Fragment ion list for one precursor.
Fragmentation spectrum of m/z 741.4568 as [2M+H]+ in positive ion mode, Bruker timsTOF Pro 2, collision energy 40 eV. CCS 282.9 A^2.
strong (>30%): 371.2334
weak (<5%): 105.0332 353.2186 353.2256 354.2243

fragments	371.2334 C22H31N2O3+
formula	C22H30N2O3
groups	amide; alcohol; benzene ring; piperidine; pyrrolidine
smiles	O=C(c1ccccc1)N1CCC(C(=O)N2CCC(O)C(C3CCCC3)C2)C1
